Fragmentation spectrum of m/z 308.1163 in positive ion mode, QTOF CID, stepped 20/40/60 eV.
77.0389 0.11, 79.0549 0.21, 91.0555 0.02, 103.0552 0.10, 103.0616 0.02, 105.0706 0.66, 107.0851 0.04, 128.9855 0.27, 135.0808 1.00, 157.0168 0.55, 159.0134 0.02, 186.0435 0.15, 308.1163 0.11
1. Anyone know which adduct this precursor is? [M+H]+
2. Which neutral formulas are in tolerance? C15H18ClN3O2 (+0.9 ppm), C12H22Cl2F3N (+2.9 ppm), C13H14FN5O3 (+3.1 ppm), C9H19F2NO8 (+3.7 ppm), C11H14ClN9 (+9.6 ppm); 41 CHNOPSFCl formulas within 10 ppm
3. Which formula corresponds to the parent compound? C15H18ClN3O2
4. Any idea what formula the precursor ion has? C15H19ClN3O2+
5. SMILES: CCn1ncc(Cl)c1C(=O)NCc1cccc(OC)c1C
6. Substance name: 4-chloro-1-ethyl-N-[(3-methoxy-2-methylphenyl)methyl]-1H-pyrazole-5-carboxamide
